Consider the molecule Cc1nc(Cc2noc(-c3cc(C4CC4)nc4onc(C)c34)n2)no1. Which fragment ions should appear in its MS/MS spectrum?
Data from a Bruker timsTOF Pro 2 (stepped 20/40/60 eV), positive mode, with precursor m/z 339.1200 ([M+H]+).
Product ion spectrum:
30-100%	339.1215 [C16H15N6O3+]
5-30%	116.0500 / 159.0558 [C9H7N2O+] / 174.0792 / 187.0518 / 242.0931 / 268.0847 / 269.1038
Ion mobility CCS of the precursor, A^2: 183.0
